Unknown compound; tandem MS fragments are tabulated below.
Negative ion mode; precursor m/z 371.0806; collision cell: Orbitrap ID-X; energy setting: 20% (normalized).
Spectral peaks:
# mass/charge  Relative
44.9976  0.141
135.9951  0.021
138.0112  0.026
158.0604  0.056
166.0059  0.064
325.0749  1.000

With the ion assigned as [M+HCOO]-, the free molecule has mass 371.0806 - 44.9982 = 326.0824.
Of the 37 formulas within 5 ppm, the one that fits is C18H15ClN2O2 (+0.6 ppm, RDBE 12).
Peak-by-peak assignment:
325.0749 C18H14ClN2O2-, loss of formic acid from the adduct (CH2O2)
166.0059 C8H5ClNO-, loss of C11H11NO3
158.0604 C10H8NO-, loss of C9H8ClNO3
Verdict: N-(4-chlorobenzyl)-5-methyl-3-phenyl-4-isoxazolecarboxamide, formula C18H15ClN2O2, SMILES Cc1onc(-c2ccccc2)c1C(=O)NCc1ccc(Cl)cc1.
